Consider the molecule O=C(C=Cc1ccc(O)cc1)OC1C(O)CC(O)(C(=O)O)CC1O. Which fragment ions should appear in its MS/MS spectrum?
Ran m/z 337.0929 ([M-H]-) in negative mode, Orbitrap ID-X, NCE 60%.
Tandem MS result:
59.0135	7	C2H3O2-
67.0186	19	C4H3O-
69.0342	5	C4H5O-
71.0135	7	C3H3O2-
83.0499	4	C5H7O-
85.0292	4	C4H5O2-
93.0343	100	C6H5O-
111.0449	11	C6H7O2-
119.0501	42	C8H7O-
137.0243	6	C7H5O3-
163.0400	5	C9H7O3-
173.0454	24	C7H9O5-
